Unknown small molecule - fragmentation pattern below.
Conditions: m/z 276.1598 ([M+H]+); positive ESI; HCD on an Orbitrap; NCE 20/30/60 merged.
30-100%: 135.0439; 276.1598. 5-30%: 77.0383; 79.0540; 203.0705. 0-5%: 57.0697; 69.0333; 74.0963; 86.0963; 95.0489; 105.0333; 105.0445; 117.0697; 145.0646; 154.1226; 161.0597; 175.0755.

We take [M+H]+, so the intact neutral weighs 276.1598 - 1.0073 = 275.1525 Da.
How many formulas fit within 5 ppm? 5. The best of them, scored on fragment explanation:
C9H21N7OS -1.1 ppm, 26%
C16H21NO3 +1.4 ppm, 99%
C11H22ClN5O +4.5 ppm, 90%
Top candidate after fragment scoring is C16H21NO3 at +1.4 ppm with RDBE 7.
Diagnostic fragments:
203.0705 C12H11O3+, loss of C4H11N
161.0597 C10H9O2+, loss of C6H13NO
135.0439 C8H7O2+, loss of C8H15NO
105.0333 C7H5O+, loss of C9H17NO2
95.0489 C6H7O+, loss of C10H15NO2
79.0540 C6H7+, loss of C10H15NO3
77.0383 C6H5+, loss of C10H17NO3; phenyl
74.0963 C4H12N+, loss of C12H10O3
57.0697 C4H9+, loss of C12H13NO3; butyl cation
The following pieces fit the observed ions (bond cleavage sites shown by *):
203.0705 *C(=O)CCC=Cc1ccc2c(c1)OCO2
161.0597 *CC=Cc1ccc2c(c1)OCO2
74.0963 *NCC(C)C
57.0697 *CC(C)C
Structure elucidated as CC(C)CNC(=O)CCC=Cc1ccc2c(c1)OCO2; its formula is C16H21NO3.
What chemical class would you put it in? Benzodioxoles
